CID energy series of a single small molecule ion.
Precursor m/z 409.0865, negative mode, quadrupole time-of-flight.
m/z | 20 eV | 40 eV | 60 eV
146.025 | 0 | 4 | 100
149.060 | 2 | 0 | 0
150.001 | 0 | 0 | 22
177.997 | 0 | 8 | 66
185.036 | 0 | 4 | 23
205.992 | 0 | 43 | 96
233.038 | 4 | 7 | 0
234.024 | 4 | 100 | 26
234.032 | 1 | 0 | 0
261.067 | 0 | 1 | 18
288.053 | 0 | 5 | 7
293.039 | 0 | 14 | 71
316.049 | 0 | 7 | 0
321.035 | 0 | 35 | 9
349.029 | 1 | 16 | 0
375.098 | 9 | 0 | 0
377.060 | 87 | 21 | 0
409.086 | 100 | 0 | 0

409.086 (C21H17N2O5S-) is most intense at low collision energy but is overtaken by 146.025 (C8H4NO2-) at high collision energy.
ADDUCT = [M-H]-
FORMULA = C21H18N2O5S
SMILES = COC(=O)Cc1ccccc1C(=O)Nc1nc(-c2ccc3c(c2)OCCO3)cs1
